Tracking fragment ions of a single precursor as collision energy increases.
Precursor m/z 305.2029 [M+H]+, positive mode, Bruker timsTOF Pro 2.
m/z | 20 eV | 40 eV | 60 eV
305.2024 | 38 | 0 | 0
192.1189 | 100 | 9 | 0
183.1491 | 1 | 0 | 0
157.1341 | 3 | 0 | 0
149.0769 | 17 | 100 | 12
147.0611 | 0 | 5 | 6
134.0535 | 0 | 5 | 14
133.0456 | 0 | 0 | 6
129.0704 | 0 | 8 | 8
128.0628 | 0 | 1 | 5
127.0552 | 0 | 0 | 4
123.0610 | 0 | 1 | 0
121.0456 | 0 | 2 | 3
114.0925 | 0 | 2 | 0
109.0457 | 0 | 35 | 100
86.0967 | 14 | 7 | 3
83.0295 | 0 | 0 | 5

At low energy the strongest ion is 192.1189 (C12H15FN+), but at high energy 109.0457 (C7H6F+) outgrows it.
Major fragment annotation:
192.1189 C12H15FN+; 149.0769 C10H10F+; 134.0535 C9H7F+; 109.0457 C7H6F+; 86.0967 C5H12N+
Q: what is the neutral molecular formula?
C18H25FN2O
Top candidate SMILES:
CC(NC1CC(c2ccc(F)cc2)C1)C(=O)N1CCCCC1
